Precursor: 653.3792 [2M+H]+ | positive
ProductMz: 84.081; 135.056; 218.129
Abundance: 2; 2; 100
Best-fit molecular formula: C17H22N6O
Interpreted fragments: 218.129 C12H16N3O+
Functional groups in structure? amide, pyrrolidine, pyrazole
Name: 4-cyclopropyl-1-{[(2S)-1-(3-cyclopropyl-1H-pyrazole-4-carbonyl)pyrrolidin-2-yl]methyl}-1H-1,2,3-triazole
Canonical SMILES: O=C(c1c[nH]nc1C1CC1)N1CCCC1Cn1cc(C2CC2)nn1
MS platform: Bruker timsTOF Pro 2
CE: 60 eV
CCS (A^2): 250.5
